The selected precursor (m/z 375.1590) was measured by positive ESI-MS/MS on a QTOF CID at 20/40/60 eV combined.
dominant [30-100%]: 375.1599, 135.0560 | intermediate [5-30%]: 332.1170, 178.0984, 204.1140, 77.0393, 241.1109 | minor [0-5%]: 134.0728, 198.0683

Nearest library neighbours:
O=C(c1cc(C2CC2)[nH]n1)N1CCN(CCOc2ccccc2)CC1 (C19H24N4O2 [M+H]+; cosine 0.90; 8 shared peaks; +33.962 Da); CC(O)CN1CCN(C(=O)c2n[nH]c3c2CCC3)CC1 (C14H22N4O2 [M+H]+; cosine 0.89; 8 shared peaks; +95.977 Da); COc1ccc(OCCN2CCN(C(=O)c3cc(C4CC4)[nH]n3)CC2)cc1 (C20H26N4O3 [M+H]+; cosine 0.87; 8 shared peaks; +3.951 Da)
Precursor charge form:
[M+H]+
Possible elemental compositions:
C19H23ClN4O2 (+2.1 ppm), C16H24ClF5N2 (-8.3 ppm), C9H18F4N10O2 (-8.8 ppm), C18H28FO3PS (+9.7 ppm); 102 CHNOPSFCl formulas within 10 ppm
Molecular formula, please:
C19H23ClN4O2
Identify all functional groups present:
amide; tertiary amine; benzene ring; piperazine; pyrazole; aryl chloride
2D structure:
O=C(c1cc(C2CC2)[nH]n1)N1CCN(CCOc2ccc(Cl)cc2)CC1
